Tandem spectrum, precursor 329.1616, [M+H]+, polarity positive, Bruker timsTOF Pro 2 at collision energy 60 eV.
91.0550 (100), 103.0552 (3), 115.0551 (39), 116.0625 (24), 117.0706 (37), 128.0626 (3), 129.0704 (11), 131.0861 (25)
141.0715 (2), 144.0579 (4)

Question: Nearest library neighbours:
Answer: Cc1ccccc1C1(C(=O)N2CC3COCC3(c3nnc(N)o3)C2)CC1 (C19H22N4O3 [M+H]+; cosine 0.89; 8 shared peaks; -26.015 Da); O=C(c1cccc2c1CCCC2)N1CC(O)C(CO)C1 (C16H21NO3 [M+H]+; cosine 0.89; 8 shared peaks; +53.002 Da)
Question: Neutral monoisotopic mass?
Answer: 328.1535
Question: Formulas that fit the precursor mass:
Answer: C17H20N4O3 (+2.4 ppm), C11H21N8O2P (+5.5 ppm), C12H26F2N4S2 (-7.2 ppm), C14H21F5N2O (-9.4 ppm); 44 CHNOPSFCl formulas within 10 ppm
Question: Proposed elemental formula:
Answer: C17H20N4O3
Question: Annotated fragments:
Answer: 117.0706 C9H9+, 115.0551 C9H7+, 91.0550 C7H7+
Question: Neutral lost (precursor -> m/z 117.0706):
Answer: C8H12N4O3
Question: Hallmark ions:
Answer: 91.0550 = benzyl/tropylium
Question: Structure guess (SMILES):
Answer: CC(C)(NC(=O)CC1CC1c1ccccc1)c1noc(C(N)=O)n1
Question: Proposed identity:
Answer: 3-(2-{2-[(1S,2R)-2-phenylcyclopropyl]acetamido}propan-2-yl)-1,2,4-oxadiazole-5-carboxamide
